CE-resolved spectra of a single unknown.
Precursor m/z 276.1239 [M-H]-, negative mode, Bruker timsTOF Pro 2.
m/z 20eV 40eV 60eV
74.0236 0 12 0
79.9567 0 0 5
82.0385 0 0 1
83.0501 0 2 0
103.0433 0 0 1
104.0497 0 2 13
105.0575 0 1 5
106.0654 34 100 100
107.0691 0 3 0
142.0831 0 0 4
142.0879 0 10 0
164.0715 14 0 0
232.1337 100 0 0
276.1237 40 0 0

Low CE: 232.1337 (C14H18NO2-) most intense. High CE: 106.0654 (C7H8N-) most intense.
- what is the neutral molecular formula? C15H19NO4
- Structure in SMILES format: Cc1ccc(NC(=O)COC2CCCC2)cc1C(=O)O
